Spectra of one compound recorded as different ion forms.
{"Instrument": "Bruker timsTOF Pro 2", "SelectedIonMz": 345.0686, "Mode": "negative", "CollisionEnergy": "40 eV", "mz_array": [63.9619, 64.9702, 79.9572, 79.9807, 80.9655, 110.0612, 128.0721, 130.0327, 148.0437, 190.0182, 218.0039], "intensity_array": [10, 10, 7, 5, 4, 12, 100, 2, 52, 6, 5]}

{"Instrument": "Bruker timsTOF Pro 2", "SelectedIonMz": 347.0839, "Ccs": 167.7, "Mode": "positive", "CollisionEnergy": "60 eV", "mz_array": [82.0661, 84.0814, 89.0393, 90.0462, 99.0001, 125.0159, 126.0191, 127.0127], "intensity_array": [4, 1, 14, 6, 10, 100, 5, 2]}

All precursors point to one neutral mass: 346.0759 from 345.0686 as [M-H]-, 346.0766 from 347.0839 as [M+H]+.
Suggest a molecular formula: C14H19ClN2O4S
What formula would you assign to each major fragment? from the [M+H]+ precursor, 125.0159 C7H6Cl+, 89.0393 C7H5+, 82.0661 C5H8N+
Compound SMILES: OC(=O)C1CCN(S(=O)(=O)N(C)Cc2cccc(Cl)c2)CC1
